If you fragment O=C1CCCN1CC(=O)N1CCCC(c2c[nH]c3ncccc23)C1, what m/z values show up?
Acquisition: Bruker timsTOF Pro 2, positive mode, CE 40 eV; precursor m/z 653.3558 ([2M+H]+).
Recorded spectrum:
above 30% of base peak: 327.1826 [C18H23N4O2+]
5-30%: 98.0607 [C5H8NO+], 126.0554 [C6H8NO2+], 202.1343 [C12H16N3+]
CCS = 240.5
